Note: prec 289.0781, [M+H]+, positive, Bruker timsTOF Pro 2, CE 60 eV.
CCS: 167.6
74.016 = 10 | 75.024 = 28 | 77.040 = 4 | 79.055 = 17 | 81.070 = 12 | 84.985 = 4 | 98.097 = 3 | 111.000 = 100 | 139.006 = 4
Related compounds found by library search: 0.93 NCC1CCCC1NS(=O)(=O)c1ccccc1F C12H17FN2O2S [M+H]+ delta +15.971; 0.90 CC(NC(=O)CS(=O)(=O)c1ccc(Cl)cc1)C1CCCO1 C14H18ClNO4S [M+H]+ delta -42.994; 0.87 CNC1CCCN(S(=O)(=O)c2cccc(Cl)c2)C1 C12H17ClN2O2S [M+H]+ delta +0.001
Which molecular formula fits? C12H17ClN2O2S
Major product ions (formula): 111.000 C6H4Cl+, 81.070 C6H9+, 79.055 C6H7+, 75.024 C6H3+, 74.016 C6H2+
Identify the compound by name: N-[(1R,2R)-2-aminocyclohexyl]-4-chlorobenzene-1-sulfonamide
Structure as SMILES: NC1CCCCC1NS(=O)(=O)c1ccc(Cl)cc1
